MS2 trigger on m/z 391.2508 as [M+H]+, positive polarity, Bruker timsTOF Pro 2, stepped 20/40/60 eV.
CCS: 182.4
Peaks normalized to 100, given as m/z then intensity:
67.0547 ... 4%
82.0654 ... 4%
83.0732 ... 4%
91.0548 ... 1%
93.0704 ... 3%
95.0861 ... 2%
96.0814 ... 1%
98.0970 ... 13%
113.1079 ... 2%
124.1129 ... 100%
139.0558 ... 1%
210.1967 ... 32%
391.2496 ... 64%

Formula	C21H31FN4O2
Smiles	COc1ccc(CNC(=O)N2CCN(C3CC4CCC(C3)N4C)CC2)cc1F
